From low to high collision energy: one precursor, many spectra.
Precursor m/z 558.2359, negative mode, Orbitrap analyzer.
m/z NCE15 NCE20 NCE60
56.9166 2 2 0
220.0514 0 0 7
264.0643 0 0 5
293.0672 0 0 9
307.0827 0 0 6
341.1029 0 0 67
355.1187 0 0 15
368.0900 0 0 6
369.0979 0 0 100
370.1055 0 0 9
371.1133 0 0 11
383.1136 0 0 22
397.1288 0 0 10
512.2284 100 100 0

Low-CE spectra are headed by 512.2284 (C29H30N5O4-); high-CE spectra are headed by 369.0979 (C21H13N4O3-).
Adduct: [M+HCOO]-
Fragments: 512.2284 C29H30N5O4-, 397.1288 C23H17N4O3-, 383.1136 C22H15N4O3-, 371.1133 C21H15N4O3-, 369.0979 C21H13N4O3-
Formula: C29H31N5O4
Class: Benzene and substituted derivatives / Anilides
Smiles: COc1cc2c(Nc3ccc(NC(=O)c4ccccc4)cc3)ncnc2cc1OCCCN1CCOCC1
